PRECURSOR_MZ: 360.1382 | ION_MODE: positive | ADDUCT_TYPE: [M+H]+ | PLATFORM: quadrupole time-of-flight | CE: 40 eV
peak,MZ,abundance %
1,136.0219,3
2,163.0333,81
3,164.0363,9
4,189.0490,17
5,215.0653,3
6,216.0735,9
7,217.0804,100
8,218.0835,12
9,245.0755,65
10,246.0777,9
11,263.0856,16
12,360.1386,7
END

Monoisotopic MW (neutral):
359.1304
Candidate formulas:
C18H21N3O3S (+1.6 ppm), C17H26ClNO3S (-3.5 ppm), C12H23F2N3O5S (-4.8 ppm), C13H21F4N3O2S (+5.2 ppm), C14H17N9OS (+9.0 ppm); 80 CHNOPSFCl formulas within 10 ppm
Which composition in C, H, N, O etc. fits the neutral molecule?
C18H21N3O3S
Precursor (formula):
C18H22N3O3S+
Annotated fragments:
245.0755 C13H13N2OS+; 217.0804 C12H13N2S+; 215.0653 C12H11N2S+; 189.0490 C10H9N2S+; 163.0333 C8H7N2S+
Write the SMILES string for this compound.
O=C(O)C1CCCN1C(=O)C1CCN(c2nc3ccccc3s2)CC1
Known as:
1-[1-(1,3-benzothiazol-2-yl)piperidine-4-carbonyl]pyrrolidine-2-carboxylic acid
